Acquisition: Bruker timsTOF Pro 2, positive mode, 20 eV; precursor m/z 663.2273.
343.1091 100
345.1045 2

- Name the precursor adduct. [2M+Na]+
- Best-fit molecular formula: C16H20N2O3S
